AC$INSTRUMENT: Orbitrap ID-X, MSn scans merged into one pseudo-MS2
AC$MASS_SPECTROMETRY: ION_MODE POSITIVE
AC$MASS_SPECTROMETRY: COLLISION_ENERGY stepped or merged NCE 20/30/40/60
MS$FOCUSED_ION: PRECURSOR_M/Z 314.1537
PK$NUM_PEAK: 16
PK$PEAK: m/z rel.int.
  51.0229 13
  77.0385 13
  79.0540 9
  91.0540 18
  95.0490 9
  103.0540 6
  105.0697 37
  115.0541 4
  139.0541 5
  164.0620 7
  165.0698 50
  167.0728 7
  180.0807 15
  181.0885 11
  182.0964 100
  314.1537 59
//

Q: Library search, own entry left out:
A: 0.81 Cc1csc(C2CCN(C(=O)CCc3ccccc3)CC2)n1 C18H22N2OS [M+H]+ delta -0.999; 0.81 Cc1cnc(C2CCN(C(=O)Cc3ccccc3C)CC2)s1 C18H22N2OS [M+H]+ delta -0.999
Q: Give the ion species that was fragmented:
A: [M+H]+
Q: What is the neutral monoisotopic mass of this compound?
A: 313.1467
Q: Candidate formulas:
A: C22H19NO (-0.8 ppm), C14H21ClFN5 (-1.7 ppm), C12H25F2N3S2 (+2.0 ppm); 19 CHNOPSFCl formulas within 5 ppm
Q: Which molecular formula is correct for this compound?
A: C22H19NO
Q: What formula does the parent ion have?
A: C22H20NO+
Q: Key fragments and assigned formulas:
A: 182.0964 C13H12N+; 165.0698 C13H9+; 105.0697 C8H9+
Q: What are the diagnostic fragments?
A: 91.0540 = benzyl/tropylium; 77.0385 = phenyl
Q: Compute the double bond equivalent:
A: 14
Q: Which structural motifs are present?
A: amide; benzene ring
Q: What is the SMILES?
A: O=C(CCc1ccccc1)Nc1ccc2c(c1)Cc1ccccc1-2
Q: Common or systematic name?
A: N-(9H-fluoren-2-yl)-3-phenylpropanamide
